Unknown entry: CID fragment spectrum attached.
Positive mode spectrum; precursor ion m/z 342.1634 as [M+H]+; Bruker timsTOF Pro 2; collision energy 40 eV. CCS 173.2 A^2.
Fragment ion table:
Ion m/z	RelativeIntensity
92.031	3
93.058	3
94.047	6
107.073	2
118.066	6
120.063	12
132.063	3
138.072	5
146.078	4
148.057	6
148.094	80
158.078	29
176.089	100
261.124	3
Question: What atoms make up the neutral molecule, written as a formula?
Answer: C16H21F2N3O3
Question: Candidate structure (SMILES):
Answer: NC(=O)COc1cccc(NC(=O)C2CCN(CC(F)F)CC2)c1
Question: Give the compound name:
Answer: N-[3-(carbamoylmethoxy)phenyl]-1-(2,2-difluoroethyl)piperidine-4-carboxamide
